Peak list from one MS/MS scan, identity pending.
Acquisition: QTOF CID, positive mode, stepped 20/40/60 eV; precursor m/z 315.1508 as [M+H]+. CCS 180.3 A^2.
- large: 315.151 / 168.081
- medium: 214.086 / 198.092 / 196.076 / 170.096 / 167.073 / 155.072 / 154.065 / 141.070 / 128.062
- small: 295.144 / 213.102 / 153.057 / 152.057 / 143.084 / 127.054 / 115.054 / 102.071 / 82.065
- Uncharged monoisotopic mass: 314.1431
- What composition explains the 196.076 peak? C13H10NO+
- From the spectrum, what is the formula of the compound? C18H19FN2O2
- Sum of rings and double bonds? 10
- Which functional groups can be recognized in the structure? amide, alcohol, benzene ring, pyridine, pyrrolidine
- Structure, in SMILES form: Cc1cccc(-c2cncc(C(=O)N3CC(F)CC3CO)c2)c1
